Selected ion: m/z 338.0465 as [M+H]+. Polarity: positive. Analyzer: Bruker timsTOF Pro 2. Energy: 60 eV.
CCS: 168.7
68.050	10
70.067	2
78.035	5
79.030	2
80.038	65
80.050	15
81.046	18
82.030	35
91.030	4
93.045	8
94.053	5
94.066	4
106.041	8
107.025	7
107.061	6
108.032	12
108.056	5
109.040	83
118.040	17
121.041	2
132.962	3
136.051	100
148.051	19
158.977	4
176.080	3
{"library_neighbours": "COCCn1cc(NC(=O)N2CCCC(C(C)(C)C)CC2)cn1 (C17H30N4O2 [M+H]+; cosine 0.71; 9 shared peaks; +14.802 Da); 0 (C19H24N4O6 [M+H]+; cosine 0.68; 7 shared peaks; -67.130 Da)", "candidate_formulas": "C9H10F3N7S2 (+0.3 ppm), C15H13Cl2N3O2 (+2.2 ppm), C13H12ClN5O2S (-2.4 ppm), C16H16ClNOS2 (+9.0 ppm); 105 CHNOPSFCl formulas within 10 ppm", "formula": "C15H13Cl2N3O2", "precursor_ion": "C15H14Cl2N3O2+", "fragments": "136.051 C6H6N3O+; 109.040 C5H5N2O+; 80.038 C4H4N2+", "groups": "amide; benzene ring; pyrrolidine; aryl chloride", "smiles": "O=C(c1ccnnc1)N1CCC(Oc2ccc(Cl)c(Cl)c2)C1"}
